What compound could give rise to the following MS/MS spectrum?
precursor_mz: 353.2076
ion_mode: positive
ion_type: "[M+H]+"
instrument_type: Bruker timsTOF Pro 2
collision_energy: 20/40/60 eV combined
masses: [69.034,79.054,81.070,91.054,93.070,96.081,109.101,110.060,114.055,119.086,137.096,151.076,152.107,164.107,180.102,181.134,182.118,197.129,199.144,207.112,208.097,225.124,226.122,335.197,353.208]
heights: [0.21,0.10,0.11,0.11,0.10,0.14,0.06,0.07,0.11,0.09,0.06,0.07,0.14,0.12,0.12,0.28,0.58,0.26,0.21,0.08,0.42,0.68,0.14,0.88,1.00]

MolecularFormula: C18H28N2O5
Assigned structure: NC(=O)C1CCOC1C1CCN(C(=O)C(C(=O)O)C2CCCC2)CC1
